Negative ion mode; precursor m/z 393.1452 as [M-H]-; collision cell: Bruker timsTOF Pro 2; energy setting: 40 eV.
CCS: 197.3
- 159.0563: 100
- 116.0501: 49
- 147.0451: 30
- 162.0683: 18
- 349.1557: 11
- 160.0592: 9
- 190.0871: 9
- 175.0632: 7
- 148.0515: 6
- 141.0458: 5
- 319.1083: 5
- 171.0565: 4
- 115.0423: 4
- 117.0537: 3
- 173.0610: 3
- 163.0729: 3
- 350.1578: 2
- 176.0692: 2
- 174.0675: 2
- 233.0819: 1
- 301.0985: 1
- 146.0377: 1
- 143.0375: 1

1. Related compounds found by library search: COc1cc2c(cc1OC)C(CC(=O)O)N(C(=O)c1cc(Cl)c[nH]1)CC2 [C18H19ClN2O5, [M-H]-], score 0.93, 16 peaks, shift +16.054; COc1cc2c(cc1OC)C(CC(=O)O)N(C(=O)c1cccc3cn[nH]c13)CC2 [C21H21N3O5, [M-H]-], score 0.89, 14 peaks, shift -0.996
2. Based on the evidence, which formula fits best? C22H22N2O5
3. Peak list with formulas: 159.0563 C9H7N2O-, 147.0451 C9H7O2-, 116.0501 C8H6N-
4. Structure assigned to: 2-[2-(1H-indole-2-carbonyl)-6,7-dimethoxy-1,2,3,4-tetrahydroisoquinolin-1-yl]acetic acid
5. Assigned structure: COc1cc2c(cc1OC)C(CC(=O)O)N(C(=O)c1cc3ccccc3[nH]1)CC2
